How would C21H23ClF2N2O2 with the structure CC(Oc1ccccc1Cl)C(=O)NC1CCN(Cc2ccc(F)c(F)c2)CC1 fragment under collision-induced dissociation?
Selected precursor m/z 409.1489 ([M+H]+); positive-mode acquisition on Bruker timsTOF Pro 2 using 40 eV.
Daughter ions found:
strong (>30%): 127.0360 210.1099
medium (5-30%): 82.0659 209.1014 282.1548
weak (<5%): 155.0264 208.0942 409.1502
CCS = 193.4
